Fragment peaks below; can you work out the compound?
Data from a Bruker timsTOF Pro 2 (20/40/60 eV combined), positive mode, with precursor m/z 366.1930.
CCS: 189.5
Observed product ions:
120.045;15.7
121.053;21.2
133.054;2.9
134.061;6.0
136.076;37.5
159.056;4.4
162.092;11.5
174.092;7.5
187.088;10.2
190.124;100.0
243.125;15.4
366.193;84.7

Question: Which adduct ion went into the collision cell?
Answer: [M+H]+
Question: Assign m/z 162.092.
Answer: C10H12NO+
Question: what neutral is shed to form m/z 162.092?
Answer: C10H12N4O
Question: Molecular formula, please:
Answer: C20H23N5O2
Question: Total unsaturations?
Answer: 12
Question: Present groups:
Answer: methoxy, aniline nitrogen, benzene ring, pyridine, piperidine
Question: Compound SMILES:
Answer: o1nc(C)nc1-c1cccnc1NC1CCN(c2ccccc2OC)CC1
